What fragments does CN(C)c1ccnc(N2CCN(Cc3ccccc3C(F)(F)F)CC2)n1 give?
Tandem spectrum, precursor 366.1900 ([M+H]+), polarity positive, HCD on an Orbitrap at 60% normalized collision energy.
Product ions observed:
high (> 30 %):
165.1135 [C8H13N4+]
mid (5–30 %):
139.0976 [C6H11N4+] / 140.0816 / 159.0415 [C8H6F3+] / 191.1292 [C10H15N4+]
low (≤ 5 %):
95.0600 [C5H7N2+] / 97.0757 [C5H9N2+] / 151.0976 [C7H11N4+] / 163.0979 [C8H11N4+]
